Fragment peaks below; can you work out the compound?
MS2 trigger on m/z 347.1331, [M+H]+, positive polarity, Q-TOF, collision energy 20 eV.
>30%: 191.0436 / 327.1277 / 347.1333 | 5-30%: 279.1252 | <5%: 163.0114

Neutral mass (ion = [M+H]+): 347.1331 - 1.0073 = 346.1258 Da.
77 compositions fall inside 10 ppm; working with C14H17F3N4O3 (+1.6 ppm; RDBE 7).
Proposed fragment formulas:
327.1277 C14H17F2N4O3+, loss of hydrogen fluoride (FH)
279.1252 C13H16FN4O2+, loss of CH2F2O
191.0436 C7H6F3N2O+, loss of C7H12N2O2
163.0114 C5H2F3N2O+, loss of C9H16N2O2
Pieces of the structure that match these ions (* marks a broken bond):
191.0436 *C(=O)c1cn(CC)nc1C(F)(F)F
163.0114 *C(=O)c1cn(*)nc1C(F)(F)F
Answer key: 6-[1-ethyl-3-(trifluoromethyl)-1H-pyrazole-4-carbonyl]-octahydro-2H-pyrido[4,3-b][1,4]oxazin-3-one (C14H17F3N4O3); SMILES CCn1cc(C(=O)N2CCC3OCC(=O)NC3C2)c(C(F)(F)F)n1
